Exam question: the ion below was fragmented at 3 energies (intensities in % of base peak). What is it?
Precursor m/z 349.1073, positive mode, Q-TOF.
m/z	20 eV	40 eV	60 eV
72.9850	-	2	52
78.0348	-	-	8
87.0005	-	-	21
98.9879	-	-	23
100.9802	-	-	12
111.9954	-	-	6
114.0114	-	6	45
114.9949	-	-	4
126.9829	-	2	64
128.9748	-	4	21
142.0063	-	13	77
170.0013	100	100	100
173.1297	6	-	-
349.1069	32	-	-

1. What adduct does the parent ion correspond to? [M+H]+
2. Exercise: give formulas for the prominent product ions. 170.0013 C7H5ClNO2+, 142.0063 C6H5ClNO+, 114.0114 C5H5ClN+, 98.9879 C4H2ClN+
3. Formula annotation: C16H17ClN4O3
4. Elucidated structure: O=C(c1cnc(OC)c(Cl)c1)N1CCC(c2nc(C3CC3)no2)C1
